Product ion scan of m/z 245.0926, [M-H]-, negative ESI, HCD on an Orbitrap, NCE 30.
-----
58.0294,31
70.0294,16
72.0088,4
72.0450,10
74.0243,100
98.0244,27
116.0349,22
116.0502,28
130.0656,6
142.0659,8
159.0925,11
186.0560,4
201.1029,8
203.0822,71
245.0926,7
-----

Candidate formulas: C9H18F3O2P (+0.9 ppm), C7H15N6O2P (+1.9 ppm), C13H14N2O3 (-2.3 ppm), C8H14F4N2O2 (+3.0 ppm); 9 CHNOPSFCl formulas within 5 ppm. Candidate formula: C13H14N2O3. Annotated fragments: 203.0822 C11H11N2O2-, 159.0925 C10H11N2-, 116.0502 C8H6N-, 116.0349 C4H6NO3-, 98.0244 C4H4NO2-, 74.0243 C2H4NO2-, 70.0294 C3H4NO-, 58.0294 C2H4NO-. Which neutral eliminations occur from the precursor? C2H2O (ketene) to 203.0822. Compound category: Carboxylic acids and derivatives / Amino acids, peptides, and analogues. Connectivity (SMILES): c1(CC(NC(C)=O)C(=O)O)c[nH]c2ccccc12. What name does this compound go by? N-Acetyl-L-tryptophan.
